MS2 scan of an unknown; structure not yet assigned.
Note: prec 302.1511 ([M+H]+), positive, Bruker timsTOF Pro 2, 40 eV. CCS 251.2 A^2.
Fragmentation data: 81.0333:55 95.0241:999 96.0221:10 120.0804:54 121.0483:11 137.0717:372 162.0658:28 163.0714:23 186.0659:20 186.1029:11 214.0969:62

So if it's [M+H]+, the molecule itself is 302.1511 - 1.0073 = 301.1438 Da.
30 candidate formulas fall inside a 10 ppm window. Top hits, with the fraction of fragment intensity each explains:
C14H24NO4P -1.6 ppm, 99%
C16H19N3O3 +3.9 ppm, 99%
C10H20N7O2P +7.4 ppm, 99%
C11H17F2N7O -8.1 ppm, 97%
C9H16FN9O2 +9.0 ppm, 100%
Equal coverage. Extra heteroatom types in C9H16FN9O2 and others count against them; C16H19N3O3 stands (+3.9 ppm, RDBE 9).
Identify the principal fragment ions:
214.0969 C12H12N3O+, loss of C4H8O2
137.0717 C7H9N2O+, loss of C9H11NO2
120.0804 C8H10N+, loss of C8H10N2O3
95.0241 C4H3N2O+, loss of C12H17NO2
Conclusion: 2-{3-[1-(propan-2-yl)-1H-pyrazole-3-amido]phenyl}propanoic acid, C16H19N3O3, CC(C(=O)O)c1cccc(NC(=O)c2ccn(C(C)C)n2)c1.
